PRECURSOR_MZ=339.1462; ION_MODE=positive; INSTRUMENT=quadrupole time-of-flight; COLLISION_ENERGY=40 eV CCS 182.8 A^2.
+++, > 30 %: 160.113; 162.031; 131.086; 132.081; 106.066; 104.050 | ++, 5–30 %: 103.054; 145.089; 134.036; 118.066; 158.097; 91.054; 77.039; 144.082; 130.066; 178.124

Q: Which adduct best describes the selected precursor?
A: [M+H]+
Q: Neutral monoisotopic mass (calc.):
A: 338.1379
Q: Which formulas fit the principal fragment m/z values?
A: 162.031 C7H4N3O2+, 160.113 C11H14N+, 132.081 C9H10N+, 131.086 C10H11+, 106.066 C7H8N+
Q: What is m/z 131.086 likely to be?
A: C10H11+
Q: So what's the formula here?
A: C18H18N4O3
Q: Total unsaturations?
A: 12
Q: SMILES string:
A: O=C(OCC1CCN(c2ccccc2)C1)c1ccc2n[nH]c(=O)n2c1
